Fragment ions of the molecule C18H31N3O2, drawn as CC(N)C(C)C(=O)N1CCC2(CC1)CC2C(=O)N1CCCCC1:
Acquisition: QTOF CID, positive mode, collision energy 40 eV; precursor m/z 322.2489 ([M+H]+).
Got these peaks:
(81.0707, 42) [C6H9+] (84.0816, 39) [C5H10N+] (86.0972, 883) [C5H12N+] (93.0705, 58) [C7H9+] (98.0972, 49) [C6H12N+] (109.0654, 176) [C7H9O+] (110.0971, 138) [C7H12N+] (112.0762, 310) [C6H10NO+] (121.0654, 66) [C8H9O+] (138.0918, 1000) [C8H12NO+] (194.1182, 77) [C11H16NO2+] (194.1545, 447) [C12H20NO+] (206.1545, 173) [C13H20NO+] (223.1810, 417) [C13H23N2O+] (249.1602, 351) [C14H21N2O2+] (279.2073, 50) [C16H27N2O2+]
